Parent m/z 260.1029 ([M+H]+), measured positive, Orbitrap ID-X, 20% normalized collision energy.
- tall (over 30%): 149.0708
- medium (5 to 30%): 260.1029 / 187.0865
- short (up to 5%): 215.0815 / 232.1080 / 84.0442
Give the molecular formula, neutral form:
C13H13N3O3
Annotated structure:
Nc1ccc2c(c1)C(=O)N(C1CCC(=O)NC1=O)C2
